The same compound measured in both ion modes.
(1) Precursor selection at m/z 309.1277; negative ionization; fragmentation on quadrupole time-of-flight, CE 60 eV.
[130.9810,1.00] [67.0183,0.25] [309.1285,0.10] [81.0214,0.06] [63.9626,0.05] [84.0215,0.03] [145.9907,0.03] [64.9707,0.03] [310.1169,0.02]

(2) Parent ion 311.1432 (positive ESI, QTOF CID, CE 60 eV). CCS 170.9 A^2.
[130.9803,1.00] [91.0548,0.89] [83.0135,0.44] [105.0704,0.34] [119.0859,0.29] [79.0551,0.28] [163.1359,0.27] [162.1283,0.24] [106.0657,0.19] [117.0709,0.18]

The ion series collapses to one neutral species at 310.1350 from 309.1277 as [M-H]-; 310.1359 from 311.1432 as [M+H]+.
- Predicted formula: C15H22N2O3S
- Label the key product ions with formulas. from the [M+H]+ precursor, 163.1359 C11H17N+, 130.9803 C4H3O3S+, 119.0859 C9H11+, 105.0704 C8H9+, 79.0551 C6H7+
- Compound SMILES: N(CC1(N)C2CC3CC(C2)CC1C3)S(=O)(=O)c1ccco1
